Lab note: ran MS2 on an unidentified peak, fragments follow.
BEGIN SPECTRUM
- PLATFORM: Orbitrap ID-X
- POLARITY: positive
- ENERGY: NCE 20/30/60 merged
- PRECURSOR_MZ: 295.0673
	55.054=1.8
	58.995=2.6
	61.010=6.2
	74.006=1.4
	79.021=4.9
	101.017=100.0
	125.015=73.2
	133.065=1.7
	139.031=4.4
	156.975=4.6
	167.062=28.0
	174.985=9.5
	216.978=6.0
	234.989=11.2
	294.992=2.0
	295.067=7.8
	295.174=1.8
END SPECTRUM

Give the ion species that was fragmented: [M+H]+. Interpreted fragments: 167.062 C10H12Cl+, 125.015 C7H6Cl+, 101.017 C3H5N2S+. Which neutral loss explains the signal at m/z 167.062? C4H4N2OS. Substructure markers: 125.015 = chlorobenzyl. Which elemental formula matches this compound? C14H15ClN2OS. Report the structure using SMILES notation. CC(C)C(C(=O)Nc1nccs1)c1ccc(Cl)cc1. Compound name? 4-CMTB.
